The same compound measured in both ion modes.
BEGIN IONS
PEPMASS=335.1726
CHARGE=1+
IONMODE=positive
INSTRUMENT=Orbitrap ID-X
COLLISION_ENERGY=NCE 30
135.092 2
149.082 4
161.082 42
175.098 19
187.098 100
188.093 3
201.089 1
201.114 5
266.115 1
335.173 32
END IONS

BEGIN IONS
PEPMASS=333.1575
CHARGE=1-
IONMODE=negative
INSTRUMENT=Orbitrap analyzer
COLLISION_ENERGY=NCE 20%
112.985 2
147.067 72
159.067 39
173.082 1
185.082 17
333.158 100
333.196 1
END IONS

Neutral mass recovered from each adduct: 334.1653 from 335.1726 as [M+H]+; 334.1648 from 333.1575 as [M-H]-.
- Which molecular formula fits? C17H18N8
- Top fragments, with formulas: from the [M-H]- precursor, 185.082 C10H9N4-; 159.067 C8H7N4-; 147.067 C7H7N4-
- SMILES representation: Cc1cc(N2CCN(c3ncnc4cc[nH]c34)CC2)n2nccc2n1
